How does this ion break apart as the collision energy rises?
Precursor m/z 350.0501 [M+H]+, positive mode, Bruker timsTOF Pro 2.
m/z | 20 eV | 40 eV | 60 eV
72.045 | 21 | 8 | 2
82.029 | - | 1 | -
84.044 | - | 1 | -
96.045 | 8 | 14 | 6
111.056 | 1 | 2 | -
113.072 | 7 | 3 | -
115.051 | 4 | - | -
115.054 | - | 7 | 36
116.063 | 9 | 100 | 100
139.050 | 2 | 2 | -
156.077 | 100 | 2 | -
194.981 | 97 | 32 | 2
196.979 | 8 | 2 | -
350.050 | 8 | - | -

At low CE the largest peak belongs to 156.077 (C6H10N3O2+); by high CE, 116.063 (C9H8+) is largest.
1. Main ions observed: 194.981 C9H8Br+; 156.077 C6H10N3O2+; 116.063 C9H8+; 115.054 C9H7+; 96.045 C5H6NO+; 72.045 C3H6NO+
2. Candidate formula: C15H16BrN3O2
3. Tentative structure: Cc1cc(CNC(=O)NC2CCc3c(Br)cccc32)on1
